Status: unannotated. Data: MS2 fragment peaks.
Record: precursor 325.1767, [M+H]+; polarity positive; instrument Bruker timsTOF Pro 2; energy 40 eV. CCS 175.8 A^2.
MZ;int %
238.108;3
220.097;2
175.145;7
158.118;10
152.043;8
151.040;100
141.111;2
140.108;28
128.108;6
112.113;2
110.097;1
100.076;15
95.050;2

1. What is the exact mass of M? 324.1685
2. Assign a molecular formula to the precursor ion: C16H25N2O5+
3. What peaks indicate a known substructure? 100.076 = methylene-morpholinium
4. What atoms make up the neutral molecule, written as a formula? C16H24N2O5
5. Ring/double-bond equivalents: 6
6. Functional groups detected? amide, phenol, alcohol, methoxy, tertiary amine, benzene ring, morpholine
7. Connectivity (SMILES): COc1ccc(C(=O)NCC(C)(O)CN2CCOCC2)c(O)c1
